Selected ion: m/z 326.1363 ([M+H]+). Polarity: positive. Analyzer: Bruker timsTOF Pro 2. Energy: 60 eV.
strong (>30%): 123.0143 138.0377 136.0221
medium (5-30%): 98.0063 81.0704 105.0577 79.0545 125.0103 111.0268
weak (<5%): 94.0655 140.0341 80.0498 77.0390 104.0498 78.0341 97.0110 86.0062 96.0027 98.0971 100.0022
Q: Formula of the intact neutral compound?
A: C15H23N3OS2
Q: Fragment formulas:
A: 138.0377 C7H8NS+; 136.0221 C7H6NS+; 123.0143 C6H5NS+
Q: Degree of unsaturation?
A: 6
Q: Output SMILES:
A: CSC1CCCCC1NC(=O)NC(c1nccs1)C1CC1
